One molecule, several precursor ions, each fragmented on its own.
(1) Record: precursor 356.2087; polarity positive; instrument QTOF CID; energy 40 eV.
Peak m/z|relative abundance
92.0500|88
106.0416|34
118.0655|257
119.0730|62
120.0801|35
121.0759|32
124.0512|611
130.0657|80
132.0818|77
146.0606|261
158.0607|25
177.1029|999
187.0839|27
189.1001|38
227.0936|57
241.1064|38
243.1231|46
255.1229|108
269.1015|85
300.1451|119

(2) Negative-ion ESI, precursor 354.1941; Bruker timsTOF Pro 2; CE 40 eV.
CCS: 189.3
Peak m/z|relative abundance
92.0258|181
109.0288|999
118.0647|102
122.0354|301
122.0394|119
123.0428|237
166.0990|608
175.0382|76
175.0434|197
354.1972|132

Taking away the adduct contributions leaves 355.2014 from 356.2087 as [M+H]+, 355.2014 from 354.1941 as [M-H]-.
{"formula": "C19H25N5O2", "fragments": "from the [M-H]- precursor, 166.0990 C8H12N3O-, 122.0354 C5H4N3O-, 92.0258 C4H2N3-", "smiles": "CC(C)COc1cncc(NCC2CC(=O)N(C)C2c2cccnc2)n1"}
